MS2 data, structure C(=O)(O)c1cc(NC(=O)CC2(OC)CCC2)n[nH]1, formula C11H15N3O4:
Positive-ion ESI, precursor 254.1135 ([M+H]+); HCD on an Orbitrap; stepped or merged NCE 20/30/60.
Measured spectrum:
# mz  Rel. Int.  assignment
67.0178  86  C4H3O+
67.0542  135  C5H7+
85.0647  106  C5H9O+
95.0491  177  C6H7O+
128.0454  103  C4H6N3O2+
154.0247  269  C5H4N3O3+
204.0769  103  C10H10N3O2+
222.0875  1000  C10H12N3O3+
